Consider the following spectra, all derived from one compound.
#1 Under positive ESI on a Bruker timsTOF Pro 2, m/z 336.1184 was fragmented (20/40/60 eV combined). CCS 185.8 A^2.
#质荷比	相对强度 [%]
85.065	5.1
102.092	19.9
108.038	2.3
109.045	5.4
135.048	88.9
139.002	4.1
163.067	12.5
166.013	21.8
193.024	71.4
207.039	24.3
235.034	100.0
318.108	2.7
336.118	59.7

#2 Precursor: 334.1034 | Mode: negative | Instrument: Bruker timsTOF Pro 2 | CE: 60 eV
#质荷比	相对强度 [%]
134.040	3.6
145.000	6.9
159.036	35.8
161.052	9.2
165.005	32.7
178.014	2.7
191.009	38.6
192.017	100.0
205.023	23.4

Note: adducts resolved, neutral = 335.1111 from 336.1184 as [M+H]+, 335.1107 from 334.1034 as [M-H]-.
1. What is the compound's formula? C16H18FN3O2S
2. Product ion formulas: from the [M-H]- precursor, 205.023 C10H6FN2S-, 192.017 C9H5FN2S-, 191.009 C9H4FN2S-, 161.052 C9H6FN2-, 159.036 C9H4FN2-
3. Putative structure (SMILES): O=C(CSc1ncc(-c2ccc(F)cc2)[nH]1)NCC1CCCO1
4. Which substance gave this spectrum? 2-{[5-(4-fluorophenyl)-1H-imidazol-2-yl]sulfanyl}-N-[(oxolan-2-yl)methyl]acetamide
